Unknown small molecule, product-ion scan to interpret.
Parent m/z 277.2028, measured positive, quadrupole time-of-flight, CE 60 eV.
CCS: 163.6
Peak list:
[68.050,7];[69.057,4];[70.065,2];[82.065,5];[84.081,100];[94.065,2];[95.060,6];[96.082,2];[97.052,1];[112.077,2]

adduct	[M+H]+
formula	C15H24N4O
smiles	Cc1cnn(CC2CCCN2C(=O)CN(C)C2CC2)c1
